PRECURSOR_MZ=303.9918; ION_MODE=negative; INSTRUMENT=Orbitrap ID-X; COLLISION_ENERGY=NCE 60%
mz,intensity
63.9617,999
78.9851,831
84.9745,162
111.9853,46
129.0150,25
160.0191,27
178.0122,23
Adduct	[M-H]-
Formula	C11H9F2NO3S2
Smiles	CS(=O)(=O)Nc1sccc1Oc1ccc(F)cc1F
